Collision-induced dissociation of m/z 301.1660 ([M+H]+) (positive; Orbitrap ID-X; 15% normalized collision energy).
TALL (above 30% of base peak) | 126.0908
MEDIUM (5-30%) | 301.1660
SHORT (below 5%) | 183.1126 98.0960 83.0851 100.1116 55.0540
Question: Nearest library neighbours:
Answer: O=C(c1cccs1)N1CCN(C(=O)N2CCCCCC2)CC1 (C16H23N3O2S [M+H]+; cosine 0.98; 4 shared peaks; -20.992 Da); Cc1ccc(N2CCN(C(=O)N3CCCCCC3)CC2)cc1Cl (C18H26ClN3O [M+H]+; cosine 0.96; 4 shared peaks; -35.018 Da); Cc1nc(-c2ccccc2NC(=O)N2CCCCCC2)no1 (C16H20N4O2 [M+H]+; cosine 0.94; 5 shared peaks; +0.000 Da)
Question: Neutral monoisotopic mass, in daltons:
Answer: 300.1586
Question: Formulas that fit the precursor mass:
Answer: C16H20N4O2 (+0.3 ppm), C10H26Cl2N6 (-2.9 ppm), C11H21ClN8 (+3.2 ppm); 13 CHNOPSFCl formulas within 5 ppm
Question: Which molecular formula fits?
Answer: C16H20N4O2
Question: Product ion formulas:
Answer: 126.0908 C7H12NO+
Question: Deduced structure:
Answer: O=C(NCc1nc(-c2ccccc2)no1)N1CCCCCC1
